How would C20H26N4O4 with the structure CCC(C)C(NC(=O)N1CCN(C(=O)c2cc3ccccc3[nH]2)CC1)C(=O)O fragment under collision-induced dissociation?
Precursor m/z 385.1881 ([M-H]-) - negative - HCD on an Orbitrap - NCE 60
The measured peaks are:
ions <- data.frame(mz = c(41.998, 44.998, 80.050, 82.065, 113.060, 116.050, 156.065, 228.112),
  intensity = c(100, 4, 8, 14, 15, 17, 8, 22),
  ion = c("CNO-", "CHO2-", NA, NA, NA, NA, NA, NA))
